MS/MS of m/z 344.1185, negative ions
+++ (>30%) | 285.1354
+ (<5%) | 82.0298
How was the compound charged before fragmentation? [M-H]-. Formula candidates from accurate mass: C16H19N5O2S (-0.5 ppm), C13H17F6N3O (-5.2 ppm), C9H24N5O5PS (+6.4 ppm), C13H20ClF4N3O (+7.7 ppm), C18H17F2N3O2 (-9.0 ppm); 64 CHNOPSFCl formulas within 10 ppm. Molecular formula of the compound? C16H19N5O2S. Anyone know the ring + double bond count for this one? 10. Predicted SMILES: Cc1ccc(C(=O)N2CCN(CC(=O)Nc3nncs3)CC2)cc1. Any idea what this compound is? 2-[4-(4-methylbenzoyl)piperazin-1-yl]-N-(1,3,4-thiadiazol-2-yl)acetamide. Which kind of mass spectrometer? Bruker timsTOF Pro 2. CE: 40 eV. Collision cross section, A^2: 190.1.
